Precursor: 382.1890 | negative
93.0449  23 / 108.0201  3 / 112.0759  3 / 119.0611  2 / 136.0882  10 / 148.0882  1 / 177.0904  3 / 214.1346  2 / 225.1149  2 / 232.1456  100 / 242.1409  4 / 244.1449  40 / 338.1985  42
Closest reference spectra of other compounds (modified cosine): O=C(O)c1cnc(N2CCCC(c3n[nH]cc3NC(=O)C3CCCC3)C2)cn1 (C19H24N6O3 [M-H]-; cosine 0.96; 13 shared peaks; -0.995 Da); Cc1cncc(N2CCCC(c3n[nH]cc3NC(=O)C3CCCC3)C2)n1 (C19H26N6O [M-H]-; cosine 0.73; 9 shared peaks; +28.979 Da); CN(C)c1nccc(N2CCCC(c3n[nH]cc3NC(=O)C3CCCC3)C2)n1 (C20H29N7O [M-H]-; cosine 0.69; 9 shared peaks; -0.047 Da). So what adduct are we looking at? [M-H]-. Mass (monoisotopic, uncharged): 383.1957. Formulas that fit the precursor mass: C20H25N5O3 (+1.4 ppm), C16H29F3N3O2P (+3.5 ppm), C19H29NO7 (+4.9 ppm), C18H35Cl2NO3 (-8.1 ppm); 53 CHNOPSFCl formulas within 10 ppm. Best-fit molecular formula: C20H25N5O3. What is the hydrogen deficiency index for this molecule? 11. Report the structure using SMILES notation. O=C(O)c1cccc(N2CCCC(c3n[nH]cc3NC(=O)C3CCCC3)C2)n1. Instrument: Bruker timsTOF Pro 2. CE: 40 eV. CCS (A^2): 204.3.
